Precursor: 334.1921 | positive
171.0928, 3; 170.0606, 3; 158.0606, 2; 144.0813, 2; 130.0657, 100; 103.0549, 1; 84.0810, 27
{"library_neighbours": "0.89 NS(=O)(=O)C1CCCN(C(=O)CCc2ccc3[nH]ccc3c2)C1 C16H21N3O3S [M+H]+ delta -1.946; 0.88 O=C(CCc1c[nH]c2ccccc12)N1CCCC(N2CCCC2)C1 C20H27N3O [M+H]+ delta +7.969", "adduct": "[M+H]+", "neutral_mass": "333.1841", "candidate_formulas": "C18H24FN3O2 (-1.3 ppm), C21H23N3O (+2.1 ppm), C13H27F4N3S (-4.1 ppm), C15H25F2N3O3 (-4.7 ppm), C16H23F4N3 (+6.0 ppm); 26 CHNOPSFCl formulas within 10 ppm", "formula": "C21H23N3O", "fragments": "130.0657 C9H8N+, 84.0810 C5H10N+", "diagnostic_ions": "130.0657 = indolylmethyl (quinolinium); 84.0810 = tetrahydropyridinium (piperidine type)", "smiles": "O=C(Cc1c[nH]c2ccccc12)N1CCC(Nc2ccccc2)CC1", "name": "2-(1H-indol-3-yl)-1-[4-(phenylamino)piperidin-1-yl]ethan-1-one", "instrument": "Bruker timsTOF Pro 2", "collision_energy": "40 eV", "ccs": "174.2"}
